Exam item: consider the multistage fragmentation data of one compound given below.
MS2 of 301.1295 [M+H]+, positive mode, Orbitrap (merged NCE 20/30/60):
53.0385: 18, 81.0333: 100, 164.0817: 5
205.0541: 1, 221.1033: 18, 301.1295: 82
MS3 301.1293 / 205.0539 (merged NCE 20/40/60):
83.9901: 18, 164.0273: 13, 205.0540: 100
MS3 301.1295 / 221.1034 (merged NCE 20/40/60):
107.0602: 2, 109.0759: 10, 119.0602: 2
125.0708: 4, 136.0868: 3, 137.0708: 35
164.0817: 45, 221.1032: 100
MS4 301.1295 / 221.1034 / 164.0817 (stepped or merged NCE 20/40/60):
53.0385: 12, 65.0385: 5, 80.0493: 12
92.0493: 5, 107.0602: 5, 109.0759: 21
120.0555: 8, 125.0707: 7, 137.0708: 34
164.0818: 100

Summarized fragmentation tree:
C15H17N4O3+, minus C5H4O gives C10H13N4O2+, minus C2H3NO gives C8H10N3O+
{"formula": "C15H16N4O3", "smiles": "Cc1cnc2c(c1NCc1ccco1)c(=O)n(C)c(=O)n2C"}
